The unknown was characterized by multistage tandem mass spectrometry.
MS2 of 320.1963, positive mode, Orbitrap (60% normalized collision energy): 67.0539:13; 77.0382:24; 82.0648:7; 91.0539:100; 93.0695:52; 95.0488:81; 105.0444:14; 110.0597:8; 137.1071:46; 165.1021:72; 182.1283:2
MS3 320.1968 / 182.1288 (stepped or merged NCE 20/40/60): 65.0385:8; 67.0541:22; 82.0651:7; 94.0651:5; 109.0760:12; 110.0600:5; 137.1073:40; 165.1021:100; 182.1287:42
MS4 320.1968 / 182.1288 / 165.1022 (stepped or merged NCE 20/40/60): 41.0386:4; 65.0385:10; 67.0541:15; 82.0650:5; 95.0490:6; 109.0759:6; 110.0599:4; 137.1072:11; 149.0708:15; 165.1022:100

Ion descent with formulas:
C17H26N3O3+, minus C8H10O2 gives C9H16N3O+, minus H3N gives C9H13N2O+
{"adduct": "[M+H]+", "formula": "C17H25N3O3", "smiles": "CCc1n[nH]c(=O)c(CNC(=O)C2CC23CCOCC3)c1CC"}
